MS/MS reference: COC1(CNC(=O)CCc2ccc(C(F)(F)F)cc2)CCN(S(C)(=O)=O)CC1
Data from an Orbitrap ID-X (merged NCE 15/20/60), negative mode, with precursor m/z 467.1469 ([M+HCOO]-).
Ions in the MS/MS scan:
ABUNDANT, 30-100%: 44.998	78.985	93.996	421.141. LESS ABUNDANT, 5-30%: 63.962	189.069	216.063	311.137	389.114	467.146. LOW ABUNDANCE, 0-5%: 172.043.
